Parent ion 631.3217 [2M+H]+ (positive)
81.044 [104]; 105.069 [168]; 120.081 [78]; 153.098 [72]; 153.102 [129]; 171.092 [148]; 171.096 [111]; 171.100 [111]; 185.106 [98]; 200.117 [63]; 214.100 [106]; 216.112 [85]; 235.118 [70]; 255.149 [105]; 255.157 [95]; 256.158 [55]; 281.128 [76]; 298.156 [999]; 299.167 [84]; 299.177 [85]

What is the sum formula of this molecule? C17H21N3O3
Formula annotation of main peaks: 298.156 C17H20N3O2+; 281.128 C17H17N2O2+; 216.112 C12H14N3O+; 200.117 C12H14N3+; 153.102 C8H13N2O+; 120.081 C8H10N+; 105.069 C8H9+; 81.044 C4H5N2+
Sum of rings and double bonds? 9
Functional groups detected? amide; alcohol; benzene ring; pyrazole
Write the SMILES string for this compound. O=C(NCc1cccc(CO)c1)C1CCCOC1c1cn[nH]c1
Instrument: Bruker timsTOF Pro 2
CE: 60 eV
CCS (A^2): 238.8
